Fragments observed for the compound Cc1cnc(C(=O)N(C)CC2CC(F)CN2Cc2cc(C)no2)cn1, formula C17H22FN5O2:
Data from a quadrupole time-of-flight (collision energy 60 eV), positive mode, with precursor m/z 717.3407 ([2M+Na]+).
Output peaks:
186.0650, 10; 197.1080, 3; 273.1136, 4; 370.1645, 100
